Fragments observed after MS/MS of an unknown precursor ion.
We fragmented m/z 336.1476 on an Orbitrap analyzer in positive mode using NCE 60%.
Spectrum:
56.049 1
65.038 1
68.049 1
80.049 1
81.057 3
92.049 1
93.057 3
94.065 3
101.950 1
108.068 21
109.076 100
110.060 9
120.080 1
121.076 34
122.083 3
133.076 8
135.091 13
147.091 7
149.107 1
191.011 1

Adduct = [M+H]+
Formula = C15H21N5O2S
Smiles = Cc1ccnc(N2CCN(S(=O)(=O)c3c(C)cnn3C)CC2)c1
